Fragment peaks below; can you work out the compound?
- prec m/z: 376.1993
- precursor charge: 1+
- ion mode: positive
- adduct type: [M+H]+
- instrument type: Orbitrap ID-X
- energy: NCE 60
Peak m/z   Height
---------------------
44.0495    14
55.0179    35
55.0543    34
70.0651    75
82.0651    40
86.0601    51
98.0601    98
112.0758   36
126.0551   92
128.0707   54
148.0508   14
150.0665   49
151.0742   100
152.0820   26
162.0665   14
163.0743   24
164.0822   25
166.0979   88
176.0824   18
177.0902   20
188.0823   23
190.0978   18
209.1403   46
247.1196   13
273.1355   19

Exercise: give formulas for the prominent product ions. 209.1403 C10H17N4O+; 166.0979 C8H12N3O+; 150.0665 C7H8N3O+; 128.0707 C6H10NO2+; 126.0551 C6H8NO2+; 98.0601 C5H8NO+; 86.0601 C4H8NO+; 70.0651 C4H8N+
Which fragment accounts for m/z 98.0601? C5H8NO+
Formula: C18H25N5O4
Structure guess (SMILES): COc1ccc(NC(=O)C2CCNC(=O)C2)c(N2CCN(C(C)=O)CC2)n1
